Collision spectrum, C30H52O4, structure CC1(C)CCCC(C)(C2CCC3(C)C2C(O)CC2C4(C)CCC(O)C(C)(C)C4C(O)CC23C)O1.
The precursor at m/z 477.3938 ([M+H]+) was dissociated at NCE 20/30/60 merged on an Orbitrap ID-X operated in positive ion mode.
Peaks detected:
{"MZ": [127.112, 109.101, 81.070, 95.085, 123.117, 99.080, 119.085, 107.085, 217.196, 121.101, 133.101, 147.117],
 "i": [1.00, 0.94, 0.73, 0.49, 0.44, 0.38, 0.37, 0.35, 0.33, 0.28, 0.27, 0.25],
 "ann": ["C8H15O+", "C8H13+", "C6H9+", "C7H11+", "C9H15+", "C6H11O+", "C9H11+", "C8H11+", "C16H25+", "C9H13+", "C10H13+", "C11H15+"]}
